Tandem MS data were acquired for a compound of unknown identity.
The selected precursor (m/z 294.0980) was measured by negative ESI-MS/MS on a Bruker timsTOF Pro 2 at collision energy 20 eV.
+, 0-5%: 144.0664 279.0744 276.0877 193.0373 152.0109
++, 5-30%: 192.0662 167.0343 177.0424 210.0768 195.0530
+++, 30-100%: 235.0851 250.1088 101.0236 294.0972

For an [M-H]- ion, the uncharged species has mass 294.0980 + 1.0073 = 295.1053 Da.
Q: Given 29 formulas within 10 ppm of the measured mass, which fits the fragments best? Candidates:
C14H17NO6 -1.1 ppm, 100%
C8H18N5O5P +2.4 ppm, 100%
C12H14FN5O3 -9.5 ppm, 98%
Parsimony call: C14H17NO6 (-1.1 ppm, RDBE 7) beats C8H18N5O5P, which covers the fragments equally but needs more heteroatom kinds.
Subformula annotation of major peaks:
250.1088 C13H16NO4-, loss of carbon dioxide (CO2)
235.0851 C12H13NO4-, loss of C2H3O2
210.0768 C10H12NO4-, loss of C4H4O2
195.0530 C9H9NO4-, loss of C5H7O2
192.0662 C10H10NO3-, loss of C4H6O3
144.0664 C6H10NO3-, loss of C8H6O3
101.0236 C4H5O3-, loss of C10H11NO3
Parts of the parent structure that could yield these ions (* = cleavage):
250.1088 *CC1COCCN1C(=O)c1cc(OC)ccc1O
235.0851 *C1COCCN1C(=O)c1cc(OC)ccc1O
210.0768 *OCCN(*)C(=O)c1cc(OC)ccc1O
192.0662 *CCN(*)C(=O)c1cc(OC)ccc1O
Pretty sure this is 2-[4-(2-hydroxy-5-methoxybenzoyl)morpholin-3-yl]acetic acid, C14H17NO6, SMILES COc1ccc(O)c(C(=O)N2CCOCC2CC(=O)O)c1.
